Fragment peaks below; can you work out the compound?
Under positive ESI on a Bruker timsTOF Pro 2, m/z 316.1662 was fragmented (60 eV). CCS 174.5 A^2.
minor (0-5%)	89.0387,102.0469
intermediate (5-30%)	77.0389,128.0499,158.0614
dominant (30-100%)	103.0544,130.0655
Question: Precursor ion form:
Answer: [M+H]+
Question: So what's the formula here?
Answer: C17H21N3O3
Question: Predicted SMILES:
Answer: C1CC(CNC(=O)c2cccc3c2ccn3C)(C(N)=O)CCO1
